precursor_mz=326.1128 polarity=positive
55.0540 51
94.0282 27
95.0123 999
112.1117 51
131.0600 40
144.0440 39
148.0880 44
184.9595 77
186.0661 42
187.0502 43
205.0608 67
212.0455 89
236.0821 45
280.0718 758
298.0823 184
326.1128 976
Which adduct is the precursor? [M+H]+. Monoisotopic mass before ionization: 325.1063. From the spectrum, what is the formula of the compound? C17H15N3O4. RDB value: 12. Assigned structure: CCOC(=O)c1cnn(-c2ccccc2)c1NC(=O)c1ccco1. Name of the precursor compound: ethyl 5-(2-furoylamino)-1-phenyl-1H-pyrazole-4-carboxylate. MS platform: Orbitrap ID-X. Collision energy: merged NCE 20/30/45/60.
